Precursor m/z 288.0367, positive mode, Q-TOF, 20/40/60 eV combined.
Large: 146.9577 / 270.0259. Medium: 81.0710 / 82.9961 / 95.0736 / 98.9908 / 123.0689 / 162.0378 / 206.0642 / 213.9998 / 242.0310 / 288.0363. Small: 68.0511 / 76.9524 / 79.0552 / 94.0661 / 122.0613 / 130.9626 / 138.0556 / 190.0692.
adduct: [M+H]+
formula: C11H13NO4S2
smiles: O=C(O)C1CC2CCC1N2S(=O)(=O)c1ccsc1
name: 7-(thiophene-3-sulfonyl)-7-azabicyclo[2.2.1]heptane-2-carboxylic acid
